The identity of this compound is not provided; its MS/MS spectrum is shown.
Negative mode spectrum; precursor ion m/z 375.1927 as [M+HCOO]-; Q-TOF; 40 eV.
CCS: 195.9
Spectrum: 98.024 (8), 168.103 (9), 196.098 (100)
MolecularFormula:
C19H26N2O3
Which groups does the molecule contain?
amide, lactam, benzene ring
Proposed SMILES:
CCc1ccccc1N1CC(C(=O)NC(C)C2CCCO2)CC1=O
Structure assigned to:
1-(2-ethylphenyl)-5-oxo-N-[1-(oxolan-2-yl)ethyl]pyrrolidine-3-carboxamide
